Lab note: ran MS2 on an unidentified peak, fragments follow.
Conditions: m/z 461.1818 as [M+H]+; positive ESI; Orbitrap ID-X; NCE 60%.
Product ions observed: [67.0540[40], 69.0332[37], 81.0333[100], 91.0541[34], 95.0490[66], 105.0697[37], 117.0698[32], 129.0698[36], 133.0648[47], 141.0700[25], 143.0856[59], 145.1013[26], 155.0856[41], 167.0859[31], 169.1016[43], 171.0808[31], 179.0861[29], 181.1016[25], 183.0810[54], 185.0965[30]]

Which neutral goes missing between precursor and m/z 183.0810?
C11H18O8
Formula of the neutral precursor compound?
C24H28O9
Annotated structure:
CC(=O)OCC12C(=O)CC(C)C3(CC(c4ccoc4)OC3=O)C1CCC(OC(C)=O)C21CO1
Which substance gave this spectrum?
Teucryeminone
Typical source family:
Lamiaceae
